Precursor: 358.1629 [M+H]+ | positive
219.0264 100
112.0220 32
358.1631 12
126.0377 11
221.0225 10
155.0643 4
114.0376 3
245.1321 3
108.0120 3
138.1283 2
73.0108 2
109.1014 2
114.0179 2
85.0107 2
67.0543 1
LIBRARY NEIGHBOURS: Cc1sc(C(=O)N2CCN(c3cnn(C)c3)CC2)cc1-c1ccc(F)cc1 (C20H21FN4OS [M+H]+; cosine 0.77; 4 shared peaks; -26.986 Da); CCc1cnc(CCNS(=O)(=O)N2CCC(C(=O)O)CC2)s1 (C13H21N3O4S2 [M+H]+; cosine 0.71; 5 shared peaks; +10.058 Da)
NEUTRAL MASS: 357.1545
CANDIDATE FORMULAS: C11H22F3N7OS (-0.7 ppm), C16H27N3O2S2 (+3.2 ppm), C15H29ClFNO3S (+4.3 ppm), C16H22ClF2N5 (+6.8 ppm); 58 CHNOPSFCl formulas within 10 ppm
FORMULA: C16H27N3O2S2
FRAGMENTS: 245.1321 C11H21N2O2S+; 155.0643 C7H11N2S+; 126.0377 C6H8NS+; 114.0376 C5H8NS+; 112.0220 C5H6NS+
SMILES: Cc1cnc(CCN(C)S(=O)(=O)N2CCC3CCCCC3C2)s1
INSTRUMENT: Bruker timsTOF Pro 2
COLLISION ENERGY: 20/40/60 eV combined
CCS: 184.0
